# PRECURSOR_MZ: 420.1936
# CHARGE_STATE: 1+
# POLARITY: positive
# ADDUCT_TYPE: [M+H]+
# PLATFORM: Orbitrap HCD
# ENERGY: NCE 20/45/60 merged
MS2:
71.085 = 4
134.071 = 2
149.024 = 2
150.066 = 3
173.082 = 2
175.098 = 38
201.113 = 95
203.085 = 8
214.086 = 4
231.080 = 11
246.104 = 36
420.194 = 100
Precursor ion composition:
C22H23FN7O+
Neutral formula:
C22H22FN7O
Which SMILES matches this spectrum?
COc1ccc(-c2ncnc(N3CCN(c4nccn5nc(C)cc45)CC3)c2F)cc1
